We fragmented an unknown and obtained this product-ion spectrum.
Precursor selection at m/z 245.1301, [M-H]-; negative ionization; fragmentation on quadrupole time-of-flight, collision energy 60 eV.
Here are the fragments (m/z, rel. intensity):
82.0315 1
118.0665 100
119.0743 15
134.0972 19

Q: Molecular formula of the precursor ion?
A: C14H17N2O2-
Q: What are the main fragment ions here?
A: 134.0972 C9H12N-, 119.0743 C8H9N-, 118.0665 C8H8N-
Q: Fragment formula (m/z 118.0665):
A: C8H8N-
Q: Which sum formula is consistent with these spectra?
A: C14H18N2O2
Q: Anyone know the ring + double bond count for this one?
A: 7
Q: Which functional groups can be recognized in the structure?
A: amide, lactam, benzene ring
Q: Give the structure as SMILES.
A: CC(C)c1cccc(NC(=O)C2CCC(=O)N2)c1
